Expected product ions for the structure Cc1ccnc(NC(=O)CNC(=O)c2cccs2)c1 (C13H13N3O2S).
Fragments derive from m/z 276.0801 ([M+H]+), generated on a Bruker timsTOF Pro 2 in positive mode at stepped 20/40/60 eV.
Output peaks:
{"mzs": [110.990, 109.077, 92.050, 140.017, 276.080, 168.012, 258.070, 82.995, 121.077, 149.071],
 "intensities": [100, 72, 15, 12, 9, 8, 6, 5, 3, 2],
 "assignment": ["C5H3OS+", "C6H9N2+", "C6H6N+", "C6H6NOS+", "C13H14N3O2S+", "C7H6NO2S+", "C13H12N3OS+", "C4H3S+", "C7H9N2+", "C8H9N2O+"]}
CCS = 162.7
